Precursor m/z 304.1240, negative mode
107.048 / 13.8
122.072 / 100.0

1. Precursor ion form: [M-H]-
2. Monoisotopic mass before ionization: 305.1310
3. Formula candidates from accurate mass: C14H19N5OS (+0.8 ppm), C8H22Cl2FN7 (+4.9 ppm), C13H24ClN3OS (-5.2 ppm), C10H21F2NO7 (+8.7 ppm); 27 CHNOPSFCl formulas within 10 ppm
4. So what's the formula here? C14H19N5OS
5. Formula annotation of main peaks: 122.072 C6H8N3-
6. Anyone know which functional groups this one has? urea; thiazole; pyrimidine
7. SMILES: CCc1ncc(NC(=O)NC(C)(C)c2ncc(C)s2)cn1
8. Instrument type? Bruker timsTOF Pro 2
9. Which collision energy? stepped 20/40/60 eV
10. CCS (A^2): 188.7
